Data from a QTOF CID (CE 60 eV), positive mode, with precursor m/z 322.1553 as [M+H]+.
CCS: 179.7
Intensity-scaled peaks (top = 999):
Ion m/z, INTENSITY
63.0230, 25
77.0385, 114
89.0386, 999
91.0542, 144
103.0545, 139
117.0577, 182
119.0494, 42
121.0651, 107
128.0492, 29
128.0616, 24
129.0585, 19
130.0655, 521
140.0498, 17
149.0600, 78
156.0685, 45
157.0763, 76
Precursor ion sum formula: C19H20N3O2+
Composition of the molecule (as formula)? C19H19N3O2
RDBE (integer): 12
Structure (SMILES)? c1ccc(CNC(=O)c2cccc(COC)c2)c(-n2cccn2)c1
